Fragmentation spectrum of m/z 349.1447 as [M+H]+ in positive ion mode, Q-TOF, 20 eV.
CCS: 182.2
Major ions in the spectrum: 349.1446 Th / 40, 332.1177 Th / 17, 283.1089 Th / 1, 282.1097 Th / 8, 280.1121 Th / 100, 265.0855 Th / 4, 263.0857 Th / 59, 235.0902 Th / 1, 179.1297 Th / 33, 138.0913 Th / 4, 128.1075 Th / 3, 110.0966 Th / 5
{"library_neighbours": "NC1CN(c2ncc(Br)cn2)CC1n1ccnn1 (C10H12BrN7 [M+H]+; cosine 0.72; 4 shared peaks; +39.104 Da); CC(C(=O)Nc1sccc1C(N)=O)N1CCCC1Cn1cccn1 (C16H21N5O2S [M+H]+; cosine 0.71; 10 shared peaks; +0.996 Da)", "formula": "C15H20N6O2S", "precursor_ion": "C15H21N6O2S+", "fragments": "280.1121 C13H18N3O2S+; 263.0857 C13H15N2O2S+; 179.1297 C9H15N4+", "smiles": "CC(C(=O)Nc1sccc1C(N)=O)N1CCCC1Cn1cncn1", "name": "2-(2-{2-[(1H-1,2,4-triazol-1-yl)methyl]pyrrolidin-1-yl}propanamido)thiophene-3-carboxamide"}
